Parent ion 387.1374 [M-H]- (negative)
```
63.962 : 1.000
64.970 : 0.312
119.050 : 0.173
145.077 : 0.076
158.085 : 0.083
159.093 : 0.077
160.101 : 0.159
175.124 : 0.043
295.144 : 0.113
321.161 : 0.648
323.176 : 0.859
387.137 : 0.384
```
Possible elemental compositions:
C13H21FN8O3S (+1.4 ppm), C26H19F3 (+2.0 ppm), C20H24N2O4S (-2.6 ppm), C18H18F2N6O2 (-3.2 ppm), C15H27F2O7P (-4.0 ppm); 66 CHNOPSFCl formulas within 5 ppm
Molecular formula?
C20H24N2O4S
Assigned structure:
COc1ccc(CCC(=O)Nc2ccc(N3CCCCS3(=O)=O)cc2)cc1
Instrument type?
Orbitrap ID-X, MSn scans merged into one pseudo-MS2
Which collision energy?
NCE 20/30/40/60 merged
